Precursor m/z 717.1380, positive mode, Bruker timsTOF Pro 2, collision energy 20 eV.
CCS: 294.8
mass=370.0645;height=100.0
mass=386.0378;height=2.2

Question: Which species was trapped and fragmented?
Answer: [2M+Na]+
Question: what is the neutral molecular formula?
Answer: C16H14FN3O3S
